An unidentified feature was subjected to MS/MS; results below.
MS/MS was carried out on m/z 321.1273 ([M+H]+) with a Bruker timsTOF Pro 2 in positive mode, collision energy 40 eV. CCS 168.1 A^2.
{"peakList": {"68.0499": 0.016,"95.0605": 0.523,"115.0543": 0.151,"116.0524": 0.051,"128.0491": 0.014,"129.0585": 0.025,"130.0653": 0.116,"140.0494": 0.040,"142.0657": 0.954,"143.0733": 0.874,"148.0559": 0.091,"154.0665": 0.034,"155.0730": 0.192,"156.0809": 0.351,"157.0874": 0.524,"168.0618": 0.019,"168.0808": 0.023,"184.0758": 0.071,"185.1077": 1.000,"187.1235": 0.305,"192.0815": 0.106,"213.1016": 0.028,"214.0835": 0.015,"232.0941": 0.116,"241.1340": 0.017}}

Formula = C16H20N2O3S
Groups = amide, benzene ring, pyridine
Smiles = CCN(Cc1ccc2ccccc2n1)C(=O)C(C)S(C)(=O)=O
